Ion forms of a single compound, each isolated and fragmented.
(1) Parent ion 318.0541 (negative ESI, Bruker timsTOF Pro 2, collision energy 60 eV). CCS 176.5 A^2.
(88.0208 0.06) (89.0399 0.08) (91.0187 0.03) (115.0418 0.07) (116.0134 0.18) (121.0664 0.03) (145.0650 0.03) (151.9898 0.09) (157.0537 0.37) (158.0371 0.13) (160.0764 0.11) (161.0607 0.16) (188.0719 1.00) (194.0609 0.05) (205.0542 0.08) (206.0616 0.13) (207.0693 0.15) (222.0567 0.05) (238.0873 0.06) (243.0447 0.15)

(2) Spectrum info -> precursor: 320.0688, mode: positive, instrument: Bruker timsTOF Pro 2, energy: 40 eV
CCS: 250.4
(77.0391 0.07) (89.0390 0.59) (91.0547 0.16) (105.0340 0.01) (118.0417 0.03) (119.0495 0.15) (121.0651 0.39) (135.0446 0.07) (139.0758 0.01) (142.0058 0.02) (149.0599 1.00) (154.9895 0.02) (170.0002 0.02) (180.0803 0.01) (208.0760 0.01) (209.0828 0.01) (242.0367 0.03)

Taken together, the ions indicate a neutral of 319.0614 from 318.0541 as [M-H]-, 319.0615 from 320.0688 as [M+H]+.
Q: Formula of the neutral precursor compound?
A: C16H14ClNO4
Q: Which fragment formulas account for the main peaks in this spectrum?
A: from the [M-H]- precursor, 207.0693 C14H9NO-, 206.0616 C14H8NO-, 205.0542 C14H7NO-, 151.9898 C7H3ClNO-, 116.0134 C7H2NO-
Q: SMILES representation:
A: COCc1cccc(C(=O)Nc2ccc(C(=O)O)c(Cl)c2)c1
